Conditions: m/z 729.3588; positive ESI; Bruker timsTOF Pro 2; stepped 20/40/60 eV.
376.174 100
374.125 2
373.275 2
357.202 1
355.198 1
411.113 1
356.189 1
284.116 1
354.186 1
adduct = [2M+Na]+
formula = C19H23N5O2
fragments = 376.174 C19H23N5NaO2+
rdbe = 11
smiles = c1(CC(=O)Nc2ccccc2)noc(-c2cc(C)nn2C(CC)CC)n1
